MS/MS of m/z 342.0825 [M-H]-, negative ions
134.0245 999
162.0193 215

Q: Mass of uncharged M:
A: 343.0903
Q: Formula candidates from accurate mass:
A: C9H18ClN5O7 (+0.9 ppm), C14H17NO9 (-1.6 ppm), C10H13F4N5O4 (-1.7 ppm), C11H17F3N3O4P (-3.2 ppm), C12H17ClF3N3O3 (-3.7 ppm); 40 CHNOPSFCl formulas within 5 ppm
Q: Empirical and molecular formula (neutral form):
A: C14H17NO9
Q: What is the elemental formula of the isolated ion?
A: C14H16NO9-
Q: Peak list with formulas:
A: 162.0193 C8H4NO3-, 134.0245 C7H4NO2-
Q: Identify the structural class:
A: Carbohydrates and carbohydrate conjugates
Q: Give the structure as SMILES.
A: O=C1C(OC2OC(CO)C(O)C(O)C2O)Oc2ccccc2N1O
Q: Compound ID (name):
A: DIBOA beta-D-glucoside
Q: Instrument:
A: Orbitrap ID-X
Q: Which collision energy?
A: NCE 20
